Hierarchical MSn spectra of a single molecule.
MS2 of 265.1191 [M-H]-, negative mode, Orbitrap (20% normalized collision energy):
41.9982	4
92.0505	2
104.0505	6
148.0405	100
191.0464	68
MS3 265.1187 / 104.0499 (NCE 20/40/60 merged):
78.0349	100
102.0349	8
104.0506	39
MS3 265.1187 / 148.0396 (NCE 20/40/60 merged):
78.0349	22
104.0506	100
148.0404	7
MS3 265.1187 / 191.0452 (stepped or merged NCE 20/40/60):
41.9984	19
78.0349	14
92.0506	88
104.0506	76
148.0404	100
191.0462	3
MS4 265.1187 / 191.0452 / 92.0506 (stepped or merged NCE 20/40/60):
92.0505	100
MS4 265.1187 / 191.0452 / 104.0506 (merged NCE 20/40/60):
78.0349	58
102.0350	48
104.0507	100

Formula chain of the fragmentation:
C13H17N2O4-, minus C6H11NO4 gives C7H6N-
C13H17N2O4-, minus C5H11NO2 gives C8H6NO2-
C13H17N2O4-, minus C4H10O gives C9H7N2O3-, minus C3HNO3 gives C6H6N-
C13H17N2O4-, minus C4H10O gives C9H7N2O3-, minus C2HNO3 gives C7H6N-
Q: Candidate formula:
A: C13H18N2O4
Q: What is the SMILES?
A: CC(C)(C)OC(=O)NC(Cc1ccncc1)C(=O)O
